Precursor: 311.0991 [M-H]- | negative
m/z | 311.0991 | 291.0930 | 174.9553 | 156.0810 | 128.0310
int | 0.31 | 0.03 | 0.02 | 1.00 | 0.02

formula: C18H14F2N2O
precursor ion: C18H13F2N2O-
fragments: 291.0930 C18H12FN2O-; 156.0810 C11H10N-
smiles: c1(C(C(=O)Nc2cc(F)ccc2F)n2cccc2)ccccc1
instrument: Orbitrap ID-X
collision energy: 20% (normalized)
